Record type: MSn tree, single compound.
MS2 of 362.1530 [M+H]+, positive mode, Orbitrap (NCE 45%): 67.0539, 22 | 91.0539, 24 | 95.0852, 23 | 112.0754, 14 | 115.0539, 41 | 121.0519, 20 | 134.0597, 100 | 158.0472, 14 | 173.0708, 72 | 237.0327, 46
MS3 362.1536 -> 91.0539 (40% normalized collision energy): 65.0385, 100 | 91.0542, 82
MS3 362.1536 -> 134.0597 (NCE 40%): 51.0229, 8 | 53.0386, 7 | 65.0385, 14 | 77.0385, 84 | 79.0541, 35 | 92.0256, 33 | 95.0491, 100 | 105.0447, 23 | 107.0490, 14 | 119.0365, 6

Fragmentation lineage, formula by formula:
C18H24N3O3S+ -(C11H17N3O3S)-> C7H7+
{"formula": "C18H23N3O3S", "smiles": "COc1ccccc1-n1cc(S(=O)(=O)N2CC3(CCCCC3)C2)cn1"}
